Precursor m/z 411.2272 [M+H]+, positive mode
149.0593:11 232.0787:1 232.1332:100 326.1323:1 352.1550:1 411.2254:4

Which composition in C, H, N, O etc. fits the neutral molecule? C24H30N2O4. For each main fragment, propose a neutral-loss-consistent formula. 232.1332 C14H18NO2+, 149.0593 C9H9O2+. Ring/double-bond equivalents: 11. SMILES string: COc1ccc(C(=O)N2CCCC2COc2ccc(C(=O)NC(C)C)cc2)c(C)c1. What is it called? 4-{[1-(4-METHOXY-2-METHYLBENZOYL)PYRROLIDIN-2-YL]METHOXY}-N-(PROPAN-2-YL)BENZAMIDE. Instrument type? Orbitrap ID-X. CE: 20% (normalized).
